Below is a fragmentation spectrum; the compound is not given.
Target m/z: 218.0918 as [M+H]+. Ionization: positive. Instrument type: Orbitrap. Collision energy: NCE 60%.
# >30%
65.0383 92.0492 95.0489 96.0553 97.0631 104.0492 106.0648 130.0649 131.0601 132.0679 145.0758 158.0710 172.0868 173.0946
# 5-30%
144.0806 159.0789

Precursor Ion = C11H12N3O2+
Formula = C11H11N3O2
Groups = carboxylic acid, aniline nitrogen, benzene ring, pyrazole
Smiles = Cn1ccc(Nc2ccc(C(=O)O)cc2)n1
Name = 4-[(1-methyl-1H-pyrazol-3-yl)amino]benzoic acid
